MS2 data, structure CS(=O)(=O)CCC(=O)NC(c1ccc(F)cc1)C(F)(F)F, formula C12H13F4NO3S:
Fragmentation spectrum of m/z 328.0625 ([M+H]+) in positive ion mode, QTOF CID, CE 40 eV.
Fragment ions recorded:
| m/z | rel. int. |
|---|---|
| 73.029 | 271 |
| 127.036 | 476 |
| 177.032 | 999 |
CCS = 169.6
